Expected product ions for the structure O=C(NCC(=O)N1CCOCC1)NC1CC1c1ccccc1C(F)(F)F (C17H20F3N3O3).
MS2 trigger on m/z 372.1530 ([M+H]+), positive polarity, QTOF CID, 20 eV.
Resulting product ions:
strong (>30%): 145.098 [C6H13N2O2+]
medium (5-30%): 88.076 [C4H10NO+] 171.077 [C7H11N2O3+] 285.085 [C13H12F3N2O2+]
weak (<5%): 202.084 [C10H11F3N+]
CCS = 182.3
